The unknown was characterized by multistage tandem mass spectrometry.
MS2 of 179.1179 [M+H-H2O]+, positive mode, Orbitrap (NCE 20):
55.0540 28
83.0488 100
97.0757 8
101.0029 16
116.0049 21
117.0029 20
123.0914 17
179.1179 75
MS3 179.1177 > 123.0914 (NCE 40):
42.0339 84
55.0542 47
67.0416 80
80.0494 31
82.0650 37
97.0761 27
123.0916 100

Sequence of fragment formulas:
C10H15N2O+ -(C3H4O)-> C7H11N2+
- Composition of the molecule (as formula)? C10H16N2O2
- Structure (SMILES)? Cc1cc(C)n(C(C)C(C)C(=O)O)n1
